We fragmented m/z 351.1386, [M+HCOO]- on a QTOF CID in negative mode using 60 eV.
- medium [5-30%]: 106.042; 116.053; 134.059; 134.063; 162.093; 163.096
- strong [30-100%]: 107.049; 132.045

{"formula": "C16H22N2O2S", "name": "1-[(4R)-8-methyl-3,4-dihydro-2H-1-benzopyran-4-yl]-3-[(thiolan-2-yl)methyl]urea", "smiles": "Cc1cccc2c1OCCC2NC(=O)NCC1CCCS1"}
